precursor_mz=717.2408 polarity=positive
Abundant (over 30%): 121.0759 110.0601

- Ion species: [M]+
- Which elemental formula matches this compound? C35H35F2N8O5S+
- Molecule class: Amino acids, peptides, and analogues
- Functional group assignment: ester; alcohol; secondary amine; nitrile; carbamate; benzene ring; pyridine
- Name: Isavuconazonium
- Give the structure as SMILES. c1cc(-c2csc(C(C)C(O)(Cn3c[n+](C(C)OC(=O)N(C)c4ncccc4COC(=O)CNC)cn3)c3cc(F)ccc3F)n2)ccc1C#N
- Instrument: Orbitrap ID-X
- Collision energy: 60% (normalized)
